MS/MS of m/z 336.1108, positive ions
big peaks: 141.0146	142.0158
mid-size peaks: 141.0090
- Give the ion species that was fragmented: [M+H]+
- If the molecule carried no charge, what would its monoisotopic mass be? 335.1037
- Possible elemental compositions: C16H18ClN3O3 (-0.4 ppm), C8H20Cl2FN7O2 (-1.3 ppm), C14H23ClNO4P (-5.4 ppm), C9H14F5N5O3 (+5.5 ppm), C9H20F2N3O6P (-6.7 ppm); 71 CHNOPSFCl formulas within 10 ppm
- Based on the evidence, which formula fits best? C16H18ClN3O3
- Elucidated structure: Cc1noc(C2CCN(Cc3ccc(C(=O)O)c(Cl)c3)CC2)n1
- Instrument: Bruker timsTOF Pro 2
- Which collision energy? 60 eV
- Collision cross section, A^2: 200.1
